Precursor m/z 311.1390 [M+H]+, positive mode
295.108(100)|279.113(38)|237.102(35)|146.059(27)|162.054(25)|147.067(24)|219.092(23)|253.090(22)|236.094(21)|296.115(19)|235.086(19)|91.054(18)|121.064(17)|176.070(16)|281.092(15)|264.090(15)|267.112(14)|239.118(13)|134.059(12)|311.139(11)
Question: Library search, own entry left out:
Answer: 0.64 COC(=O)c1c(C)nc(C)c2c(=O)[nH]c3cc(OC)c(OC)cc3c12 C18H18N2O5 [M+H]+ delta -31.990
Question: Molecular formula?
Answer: C18H18N2O3
Question: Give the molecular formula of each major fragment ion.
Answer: 296.115 C17H16N2O3+, 295.108 C17H15N2O3+, 279.113 C17H15N2O2+, 237.102 C15H13N2O+, 236.094 C15H12N2O+, 235.086 C15H11N2O+, 219.092 C15H11N2+, 91.054 C7H7+
Question: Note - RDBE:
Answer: 11
Question: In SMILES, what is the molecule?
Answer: COc1ccc(-c2n[nH]c(C)c2-c2ccccc2OC)c(O)c1
Question: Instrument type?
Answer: Orbitrap ID-X
Question: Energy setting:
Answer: NCE 60%
